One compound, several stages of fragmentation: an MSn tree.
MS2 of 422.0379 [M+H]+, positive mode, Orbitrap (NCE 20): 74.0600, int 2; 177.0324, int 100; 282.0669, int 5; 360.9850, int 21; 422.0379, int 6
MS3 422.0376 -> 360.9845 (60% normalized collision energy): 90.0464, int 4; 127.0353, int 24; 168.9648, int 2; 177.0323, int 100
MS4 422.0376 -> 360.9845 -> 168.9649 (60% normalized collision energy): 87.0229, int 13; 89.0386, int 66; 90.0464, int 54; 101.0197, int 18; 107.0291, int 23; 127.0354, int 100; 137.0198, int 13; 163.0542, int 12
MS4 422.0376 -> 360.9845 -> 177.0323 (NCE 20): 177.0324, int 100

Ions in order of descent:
C17H17BrF4NO2+ -(C2H7NO)-> C15H10BrF4O+ -(C8H4F4O)-> C7H6Br+
C17H17BrF4NO2+ -(C2H7NO)-> C15H10BrF4O+ -(C7H5BrO)-> C8H5F4+
Formula	C17H16BrF4NO2
Name	USP25/28 inhibitor AZ1
Smiles	OCCNCc1cc(Br)ccc1OCc1ccc(F)c(C(F)(F)F)c1
